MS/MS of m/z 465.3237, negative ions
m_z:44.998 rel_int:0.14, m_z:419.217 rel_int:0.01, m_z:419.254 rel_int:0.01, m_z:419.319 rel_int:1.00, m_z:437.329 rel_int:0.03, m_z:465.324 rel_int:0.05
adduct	[M+HCOO]-
formula	C26H44O4
fragments	419.319 C26H43O4-, 44.998 CHO2-
neutral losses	CH2O2 (formic acid from the adduct) to 419.319
smiles	CCC1C(O)C2C3CCC(C(C)CCC(=O)O)C3(C)CCC2C2(C)CCC(O)CC12
name	Obeticholic acid
instrument	Orbitrap ID-X
collision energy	NCE 15
